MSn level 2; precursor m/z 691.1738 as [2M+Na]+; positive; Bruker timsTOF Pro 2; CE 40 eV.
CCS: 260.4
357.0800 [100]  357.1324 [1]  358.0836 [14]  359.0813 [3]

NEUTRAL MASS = 334.0907
FORMULA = C17H19ClN2OS
FRAGMENTS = 357.0800 C17H19ClN2NaOS+
